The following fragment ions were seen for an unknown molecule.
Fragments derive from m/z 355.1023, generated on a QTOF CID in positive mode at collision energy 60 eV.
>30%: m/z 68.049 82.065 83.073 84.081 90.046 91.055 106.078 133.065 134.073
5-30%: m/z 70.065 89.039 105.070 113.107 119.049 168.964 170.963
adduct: [M+H]+
formula: C16H23BrN2O2
smiles: c1cc(OC(C)C(=O)N2CCC(NC)CC2)c(Br)cc1C
